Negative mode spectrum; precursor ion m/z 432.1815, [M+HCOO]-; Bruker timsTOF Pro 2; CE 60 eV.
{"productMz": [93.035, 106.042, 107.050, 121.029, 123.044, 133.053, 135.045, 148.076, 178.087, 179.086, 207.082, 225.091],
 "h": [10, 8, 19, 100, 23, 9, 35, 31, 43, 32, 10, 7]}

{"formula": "C25H25NO3", "smiles": "O=C(CC(c1ccccc1)c1ccccc1)N1CCOC(c2cccc(O)c2)C1"}
